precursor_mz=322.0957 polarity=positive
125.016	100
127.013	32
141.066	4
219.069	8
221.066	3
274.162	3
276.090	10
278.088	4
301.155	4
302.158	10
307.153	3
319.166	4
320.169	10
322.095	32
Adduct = [M+H]+
Formula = C15H16ClN3O3
Fragments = 276.090 C14H15ClN3O+, 125.016 C7H6Cl+
Neutral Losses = CH2O2 (formic acid (or H2O + CO)) to 276.090
Smiles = C(C(=O)O)N(Cc1ccc(Cl)cc1)C(=O)Cn1cc(C)cn1
Instrument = Bruker timsTOF Pro 2
Collision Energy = 20 eV
Ccs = 174.6
